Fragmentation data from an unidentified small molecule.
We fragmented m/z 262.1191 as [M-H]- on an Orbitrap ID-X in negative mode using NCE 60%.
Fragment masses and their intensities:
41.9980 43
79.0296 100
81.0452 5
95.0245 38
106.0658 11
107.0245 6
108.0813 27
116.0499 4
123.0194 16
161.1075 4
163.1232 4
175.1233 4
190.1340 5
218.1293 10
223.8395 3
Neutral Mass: 263.1270
Precursor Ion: C13H16N3O3-
Fragments: 218.1293 C12H16N3O-; 190.1340 C11H16N3-; 108.0813 C7H10N-; 107.0245 C5H3N2O-; 106.0658 C7H8N-; 81.0452 C4H5N2-; 79.0296 C4H3N2-; 41.9980 CNO-
Neutral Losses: CO2 (carbon dioxide) to 218.1293
Diagnostic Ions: 41.9980 = cyanate
Formula: C13H17N3O3
Rdbe: 7
Groups: carboxylic acid; amide
Smiles: O=C(NC(C(=O)O)C1CCCCC1)c1cnccn1
